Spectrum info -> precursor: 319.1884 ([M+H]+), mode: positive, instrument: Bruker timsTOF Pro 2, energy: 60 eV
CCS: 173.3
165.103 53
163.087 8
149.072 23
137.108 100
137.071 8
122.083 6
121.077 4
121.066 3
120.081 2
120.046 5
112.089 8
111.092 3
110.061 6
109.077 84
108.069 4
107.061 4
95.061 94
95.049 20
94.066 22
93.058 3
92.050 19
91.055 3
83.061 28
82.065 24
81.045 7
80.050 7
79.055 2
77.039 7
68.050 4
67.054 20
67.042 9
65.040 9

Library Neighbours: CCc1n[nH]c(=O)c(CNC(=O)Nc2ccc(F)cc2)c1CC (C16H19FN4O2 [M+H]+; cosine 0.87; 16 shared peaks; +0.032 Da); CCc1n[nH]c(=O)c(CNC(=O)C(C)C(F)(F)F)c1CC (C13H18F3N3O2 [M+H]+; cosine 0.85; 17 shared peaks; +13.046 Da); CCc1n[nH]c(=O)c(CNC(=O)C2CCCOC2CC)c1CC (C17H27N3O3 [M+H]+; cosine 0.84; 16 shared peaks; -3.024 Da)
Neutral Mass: 318.1804
Formula: C15H22N6O2
Smiles: CCc1n[nH]c(=O)c(CNC(=O)NCc2ccnn2C)c1CC
Name: 1-[(5,6-diethyl-3-oxo-2,3-dihydropyridazin-4-yl)methyl]-3-[(1-methyl-1H-pyrazol-5-yl)methyl]urea
